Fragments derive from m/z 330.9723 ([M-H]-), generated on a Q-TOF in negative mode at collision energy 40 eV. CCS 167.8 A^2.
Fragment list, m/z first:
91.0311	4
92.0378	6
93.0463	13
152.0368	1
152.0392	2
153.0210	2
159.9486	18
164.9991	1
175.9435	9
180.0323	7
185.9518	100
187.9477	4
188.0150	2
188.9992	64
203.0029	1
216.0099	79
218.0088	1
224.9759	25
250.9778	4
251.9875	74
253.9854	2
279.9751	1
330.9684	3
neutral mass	331.9789
formula	C12H10Cl2N2O3S
smiles	COc1cc(Cl)c(S(=O)(=O)Nc2cccnc2)cc1Cl
